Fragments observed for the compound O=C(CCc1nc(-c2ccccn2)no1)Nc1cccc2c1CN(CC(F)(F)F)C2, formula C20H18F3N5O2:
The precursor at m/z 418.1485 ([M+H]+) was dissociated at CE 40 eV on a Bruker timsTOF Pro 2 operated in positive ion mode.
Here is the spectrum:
{78.034, 8}
{120.056, 100}
{121.040, 4}
{131.061, 2}
{156.056, 5}
{160.076, 2}
{170.060, 2}
{172.076, 3}
{174.066, 29}
{188.071, 6}
{202.062, 3}
{215.079, 7}
{217.095, 3}
{297.084, 4}
{299.101, 3}
{307.119, 3}
CCS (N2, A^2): 180.4
